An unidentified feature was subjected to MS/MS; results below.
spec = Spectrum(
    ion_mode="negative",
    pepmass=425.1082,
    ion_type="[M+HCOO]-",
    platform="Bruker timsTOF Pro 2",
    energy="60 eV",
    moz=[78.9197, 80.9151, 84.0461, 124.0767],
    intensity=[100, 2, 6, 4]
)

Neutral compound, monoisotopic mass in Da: 380.1099. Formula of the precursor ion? C19H26BrN2O4-. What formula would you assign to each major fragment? 124.0767 C7H10NO-; 84.0461 C4H6NO-; 78.9197 Br-. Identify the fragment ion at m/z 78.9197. Br-. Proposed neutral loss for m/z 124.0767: C12H16BrNO3. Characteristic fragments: 78.9197 = bromide. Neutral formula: C18H25BrN2O2. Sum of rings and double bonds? 7. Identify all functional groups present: amide; benzene ring; aryl bromide. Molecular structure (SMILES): CC(C)(CNC(=O)CCCNC(=O)C1CC1)c1ccc(Br)cc1.
